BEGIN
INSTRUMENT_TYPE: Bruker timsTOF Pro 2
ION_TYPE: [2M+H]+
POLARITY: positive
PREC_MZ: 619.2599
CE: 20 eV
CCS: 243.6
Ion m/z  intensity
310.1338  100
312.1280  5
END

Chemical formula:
C13H19N5O2S
